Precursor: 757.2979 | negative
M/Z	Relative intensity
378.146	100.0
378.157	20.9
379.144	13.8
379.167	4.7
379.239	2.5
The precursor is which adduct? [2M-H]-
What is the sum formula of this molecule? C21H21N3O4
Fragment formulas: 378.146 C21H20N3O4-
Which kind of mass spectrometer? Bruker timsTOF Pro 2
Collision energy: 20 eV
Collision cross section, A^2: 273.2
